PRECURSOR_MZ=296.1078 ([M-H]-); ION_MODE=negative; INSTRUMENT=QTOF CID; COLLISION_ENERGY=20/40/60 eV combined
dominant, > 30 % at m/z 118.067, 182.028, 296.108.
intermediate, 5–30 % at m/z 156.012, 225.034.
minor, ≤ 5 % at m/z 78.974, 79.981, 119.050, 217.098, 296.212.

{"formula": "C13H19N3O3S", "groups": "sulfonamide, urea, benzene ring, pyrrolidine", "smiles": "NS(=O)(=O)c1ccc(C(C)NC(=O)N2CCCC2)cc1"}
